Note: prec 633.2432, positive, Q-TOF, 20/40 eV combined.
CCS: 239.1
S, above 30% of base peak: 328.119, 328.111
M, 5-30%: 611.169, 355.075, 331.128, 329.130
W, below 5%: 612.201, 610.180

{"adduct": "[2M+Na]+", "formula": "C16H19NO5"}
